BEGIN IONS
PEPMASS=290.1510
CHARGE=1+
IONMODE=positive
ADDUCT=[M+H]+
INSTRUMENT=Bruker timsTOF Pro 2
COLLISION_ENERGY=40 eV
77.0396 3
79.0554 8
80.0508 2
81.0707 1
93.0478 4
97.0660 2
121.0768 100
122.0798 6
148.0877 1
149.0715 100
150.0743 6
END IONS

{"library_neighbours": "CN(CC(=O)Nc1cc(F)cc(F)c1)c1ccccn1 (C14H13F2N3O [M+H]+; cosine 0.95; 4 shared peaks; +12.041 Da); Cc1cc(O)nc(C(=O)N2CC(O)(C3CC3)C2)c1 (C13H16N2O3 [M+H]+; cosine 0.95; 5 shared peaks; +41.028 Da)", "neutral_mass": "289.1426", "candidate_formulas": "C15H19N3O3 (+3.7 ppm), C13H21F2N3S (+4.5 ppm), C15H19F4N (-5.7 ppm), C8H16FN9O2 (+9.1 ppm); 21 CHNOPSFCl formulas within 10 ppm", "formula": "C15H19N3O3", "fragments": "149.0715 C8H9N2O+; 121.0768 C7H9N2+; 79.0554 C6H7+", "smiles": "Cc1nccc(CCC(=O)NC2CC(C(=O)O)C3CC23)n1"}
